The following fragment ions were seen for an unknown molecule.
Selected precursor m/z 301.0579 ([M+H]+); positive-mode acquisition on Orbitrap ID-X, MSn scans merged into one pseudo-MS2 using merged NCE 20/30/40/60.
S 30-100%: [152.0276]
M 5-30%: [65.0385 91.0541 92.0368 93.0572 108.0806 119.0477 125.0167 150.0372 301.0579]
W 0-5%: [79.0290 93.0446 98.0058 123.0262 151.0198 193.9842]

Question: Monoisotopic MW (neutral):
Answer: 300.0503
Question: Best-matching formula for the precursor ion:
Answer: C14H13N4S2+
Question: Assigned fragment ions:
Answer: 152.0276 C6H6N3S+, 150.0372 C8H8NS+, 108.0806 C7H10N+, 93.0572 C6H7N+, 91.0541 C7H7+
Question: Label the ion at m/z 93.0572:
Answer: C6H7N+
Question: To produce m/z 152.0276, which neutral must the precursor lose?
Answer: C8H7NS
Question: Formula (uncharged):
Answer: C14H12N4S2
Question: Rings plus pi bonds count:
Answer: 11
Question: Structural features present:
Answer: aniline nitrogen, benzene ring
Question: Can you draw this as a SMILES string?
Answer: C(=S)(Nc1ccc(C)cc1)Nc1ccc2nsnc2c1
